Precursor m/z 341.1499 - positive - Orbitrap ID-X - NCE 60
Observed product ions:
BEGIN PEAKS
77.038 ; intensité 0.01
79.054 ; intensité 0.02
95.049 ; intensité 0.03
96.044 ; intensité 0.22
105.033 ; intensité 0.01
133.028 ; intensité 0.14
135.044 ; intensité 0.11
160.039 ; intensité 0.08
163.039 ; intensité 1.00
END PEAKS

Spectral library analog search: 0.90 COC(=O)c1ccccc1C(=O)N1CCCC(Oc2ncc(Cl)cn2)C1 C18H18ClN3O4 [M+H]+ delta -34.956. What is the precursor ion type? [M+H]+. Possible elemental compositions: C19H20N2O4 (+0.9 ppm), C13H26Cl2N4O2 (-1.9 ppm), C16H21FN2O5 (-2.4 ppm), C15H27F2O2PS (-3.3 ppm), C20H21FN2S (+4.9 ppm); 30 CHNOPSFCl formulas within 5 ppm. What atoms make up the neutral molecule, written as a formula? C19H20N2O4. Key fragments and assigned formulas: 163.039 C9H7O3+; 160.039 C9H6NO2+; 135.044 C8H7O2+; 133.028 C8H5O2+; 96.044 C5H6NO+. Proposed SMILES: COC(=O)c1ccccc1C(=O)N1CCC(Oc2cccnc2)CC1.
